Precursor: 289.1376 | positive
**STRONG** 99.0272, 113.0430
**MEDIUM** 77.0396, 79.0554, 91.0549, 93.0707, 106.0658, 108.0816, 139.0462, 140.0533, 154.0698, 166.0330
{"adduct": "[M+H]+", "formula": "C16H20N2OS", "fragments": "154.0698 C8H12NS+, 140.0533 C7H10NS+, 139.0462 C7H9NS+, 91.0549 C7H7+, 77.0396 C6H5+", "smiles": "Cc1cccc(NC(=O)Cc2nc(C(C)(C)C)cs2)c1", "instrument": "Bruker timsTOF Pro 2", "collision_energy": "60 eV", "ccs": "174.0"}
